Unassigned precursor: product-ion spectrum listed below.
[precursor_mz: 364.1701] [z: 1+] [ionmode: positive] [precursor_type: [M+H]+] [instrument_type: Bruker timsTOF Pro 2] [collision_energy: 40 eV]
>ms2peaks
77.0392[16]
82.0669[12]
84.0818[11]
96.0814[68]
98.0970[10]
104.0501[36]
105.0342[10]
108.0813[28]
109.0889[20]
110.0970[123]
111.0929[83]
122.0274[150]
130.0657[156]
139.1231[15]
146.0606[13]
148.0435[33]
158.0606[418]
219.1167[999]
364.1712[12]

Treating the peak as [M+H]+ leaves a neutral of 364.1701 - 1.0073 = 363.1628 Da.
With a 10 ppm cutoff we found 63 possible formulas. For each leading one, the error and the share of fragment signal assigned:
C13H20F3N7O2 -0.6 ppm, 99%
C16H19F2N7O +2.5 ppm, 99%
C18H25N3O3S +3.2 ppm, 99%
C19H18FN7 +5.6 ppm, 99%
Coverage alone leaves C18H25N3O3S and C19H18FN7 tied. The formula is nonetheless C18H25N3O3S (+3.2 ppm, RDBE 8).
Interpreting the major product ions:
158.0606 C10H8NO+, loss of C8H18N2O2S
148.0435 C5H10NO2S+, loss of C13H16N2O
130.0657 C9H8N+, loss of C9H18N2O3S
122.0274 C3H8NO2S+, loss of C15H18N2O
111.0929 C6H11N2+, loss of C12H15NO3S
110.0970 C7H12N+, loss of C11H14N2O3S
96.0814 C6H10N+, loss of C12H16N2O3S
The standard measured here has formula C18H25N3O3S and structure c1ccccc1-c1cc(CN2CCCC(CN(C)S(C)(=O)=O)C2)on1.
